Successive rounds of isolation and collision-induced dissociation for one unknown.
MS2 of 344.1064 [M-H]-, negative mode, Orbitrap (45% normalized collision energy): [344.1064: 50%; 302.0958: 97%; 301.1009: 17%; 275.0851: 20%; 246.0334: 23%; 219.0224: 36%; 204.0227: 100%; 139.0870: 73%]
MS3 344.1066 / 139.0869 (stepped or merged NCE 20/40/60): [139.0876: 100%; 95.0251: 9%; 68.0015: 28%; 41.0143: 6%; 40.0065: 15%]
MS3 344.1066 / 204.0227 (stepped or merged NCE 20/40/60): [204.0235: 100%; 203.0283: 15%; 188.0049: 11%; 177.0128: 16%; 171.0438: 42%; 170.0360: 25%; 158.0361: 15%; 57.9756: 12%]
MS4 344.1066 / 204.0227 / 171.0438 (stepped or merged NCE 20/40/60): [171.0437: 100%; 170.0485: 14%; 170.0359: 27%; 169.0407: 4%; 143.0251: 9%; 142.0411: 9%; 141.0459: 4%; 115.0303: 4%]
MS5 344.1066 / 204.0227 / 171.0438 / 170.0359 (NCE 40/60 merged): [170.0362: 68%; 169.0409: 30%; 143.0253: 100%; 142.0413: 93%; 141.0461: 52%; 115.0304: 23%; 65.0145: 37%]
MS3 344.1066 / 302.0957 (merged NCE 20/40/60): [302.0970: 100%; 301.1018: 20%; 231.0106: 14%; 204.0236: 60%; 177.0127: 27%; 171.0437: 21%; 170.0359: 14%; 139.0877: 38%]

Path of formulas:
C17H18N3O3S-, minus C8H12O2 gives C9H6N3OS-, minus HS gives C9H5N3O-, minus H gives C9H4N3O-
C17H18N3O3S-, minus C2H2O gives C15H16N3O2S-
Question: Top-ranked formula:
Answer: C17H19N3O3S
Question: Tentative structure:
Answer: CCC(CC)C(=O)Nc1nc(-c2ccc3c(c2)NC(=O)CO3)cs1
